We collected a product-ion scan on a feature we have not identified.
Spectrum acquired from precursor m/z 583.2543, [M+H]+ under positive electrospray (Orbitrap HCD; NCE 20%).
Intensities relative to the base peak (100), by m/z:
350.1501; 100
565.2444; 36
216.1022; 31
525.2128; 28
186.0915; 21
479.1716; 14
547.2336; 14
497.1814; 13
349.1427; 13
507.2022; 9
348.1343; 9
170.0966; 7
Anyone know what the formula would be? C33H34N4O6. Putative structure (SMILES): COC1C2(O)C(=O)N3C=CC(C)(C)c4[nH]c5ccccc5c4C=C3C(=O)N2C23C(CO)C(C)(C)N2c2ccccc2C13O. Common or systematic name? Okaramine D.
